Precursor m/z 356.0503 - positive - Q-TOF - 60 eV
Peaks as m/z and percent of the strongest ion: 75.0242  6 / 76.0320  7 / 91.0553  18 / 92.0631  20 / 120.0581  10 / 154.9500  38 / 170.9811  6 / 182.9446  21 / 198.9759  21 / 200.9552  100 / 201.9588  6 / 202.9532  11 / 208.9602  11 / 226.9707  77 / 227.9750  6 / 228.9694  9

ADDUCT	[M+H]+
NEUTRAL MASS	355.0419
PRECURSOR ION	C15H19BrNO4+
FRAGMENTS	226.9707 C9H8BrO2+, 208.9602 C9H6BrO+, 200.9552 C7H6BrO2+, 198.9759 C8H8BrO+, 182.9446 C7H4BrO+, 154.9500 C6H4Br+, 92.0631 C7H8+, 91.0553 C7H7+
DIAGNOSTIC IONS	91.0553 = benzyl/tropylium
FORMULA	C15H18BrNO4
RDBE	7
GROUPS	carboxylic acid; tertiary amine; benzene ring; piperidine; aryl bromide
SMILES	C1COc2cc(Br)c(CN3CCCC(C(=O)O)C3)cc2O1
